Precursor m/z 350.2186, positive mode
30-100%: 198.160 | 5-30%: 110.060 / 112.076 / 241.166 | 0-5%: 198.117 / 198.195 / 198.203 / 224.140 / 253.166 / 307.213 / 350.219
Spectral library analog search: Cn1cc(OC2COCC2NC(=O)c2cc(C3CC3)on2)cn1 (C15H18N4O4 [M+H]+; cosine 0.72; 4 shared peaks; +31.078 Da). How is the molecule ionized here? [M+H]+. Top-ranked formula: C17H27N5O3. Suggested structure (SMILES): CCc1ncc(CNC(=O)N2CCN(C(=O)N3CCCCC3)CC2)o1. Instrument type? Orbitrap ID-X. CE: NCE 15.
